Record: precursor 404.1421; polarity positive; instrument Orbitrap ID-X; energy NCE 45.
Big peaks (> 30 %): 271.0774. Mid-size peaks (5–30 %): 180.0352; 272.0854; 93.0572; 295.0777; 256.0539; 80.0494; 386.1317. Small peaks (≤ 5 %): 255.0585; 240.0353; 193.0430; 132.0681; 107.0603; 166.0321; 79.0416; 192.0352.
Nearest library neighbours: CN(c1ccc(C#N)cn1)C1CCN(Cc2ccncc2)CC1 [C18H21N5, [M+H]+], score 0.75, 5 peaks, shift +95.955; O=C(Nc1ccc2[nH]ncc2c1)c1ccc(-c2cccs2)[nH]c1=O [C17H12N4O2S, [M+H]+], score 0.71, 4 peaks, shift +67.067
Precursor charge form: [M+H]+
Best-fit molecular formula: C23H21N3O2S
Identify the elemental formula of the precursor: C23H22N3O2S+
Which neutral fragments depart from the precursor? H2O (water) to 386.1317
Predicted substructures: amide, methoxy, benzene ring, pyridine, thiazole
Suggested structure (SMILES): C(c1ccncc1)N(C(=O)CCc1ccccc1)c1nc2ccc(OC)cc2s1
